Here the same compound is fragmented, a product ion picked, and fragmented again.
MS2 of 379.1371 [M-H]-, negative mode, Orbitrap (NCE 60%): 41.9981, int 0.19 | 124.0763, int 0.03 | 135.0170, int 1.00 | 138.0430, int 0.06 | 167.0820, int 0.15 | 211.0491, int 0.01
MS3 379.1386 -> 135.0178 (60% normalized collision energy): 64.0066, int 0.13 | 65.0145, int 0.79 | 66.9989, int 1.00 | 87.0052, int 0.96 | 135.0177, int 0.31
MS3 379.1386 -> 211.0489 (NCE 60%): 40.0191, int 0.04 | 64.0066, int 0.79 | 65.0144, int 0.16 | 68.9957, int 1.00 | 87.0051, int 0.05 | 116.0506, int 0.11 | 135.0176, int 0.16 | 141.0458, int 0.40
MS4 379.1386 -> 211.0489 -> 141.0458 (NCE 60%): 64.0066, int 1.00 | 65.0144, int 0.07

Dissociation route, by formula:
C18H18F3N4O2- -(C14H16N2O2)-> C4H2F3N2-
C18H18F3N4O2- -(C8H12N2O2)-> C10H6F3N2- -(CHF3)-> C9H5N2-
What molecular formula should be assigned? C18H19F3N4O2
Candidate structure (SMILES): CNC(=O)C1(NC(=O)c2cccc(-n3nccc3C(F)(F)F)c2)CCCC1
